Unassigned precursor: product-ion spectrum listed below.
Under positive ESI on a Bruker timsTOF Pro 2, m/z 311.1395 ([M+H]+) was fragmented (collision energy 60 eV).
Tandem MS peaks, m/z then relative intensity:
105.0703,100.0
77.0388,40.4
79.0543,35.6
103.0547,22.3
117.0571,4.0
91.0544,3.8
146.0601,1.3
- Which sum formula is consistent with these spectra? C18H18N2O3
- What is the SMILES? O=C(NCc1ccc(C)cc1)c1ccc(N2CCOC2=O)cc1
